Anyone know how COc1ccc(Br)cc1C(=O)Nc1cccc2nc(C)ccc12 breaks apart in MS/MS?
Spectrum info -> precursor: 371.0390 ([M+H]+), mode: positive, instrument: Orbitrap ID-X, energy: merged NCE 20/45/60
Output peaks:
#m/z;abundance (%);ion
78.0463;2;C6H6+
131.0730;6;
158.0838;90;C10H10N2+
160.0757;21;
169.9363;2;C6H3BrO+
182.9553;4;
185.0710;59;C11H9N2O+
212.9546;31;C8H6BrO2+
312.0018;2;
355.0075;3;C17H12BrN2O2+
356.0153;16;C17H13BrN2O2+
371.0387;100;C18H16BrN2O2+
